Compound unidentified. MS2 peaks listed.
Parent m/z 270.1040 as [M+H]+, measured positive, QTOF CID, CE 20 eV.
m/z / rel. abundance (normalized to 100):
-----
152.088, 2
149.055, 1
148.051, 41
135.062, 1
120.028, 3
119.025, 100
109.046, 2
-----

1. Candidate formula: C15H12FN3O
2. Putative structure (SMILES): c1cccc(F)c1C1CCN1C(=O)c1c[nH]c(C#N)c1
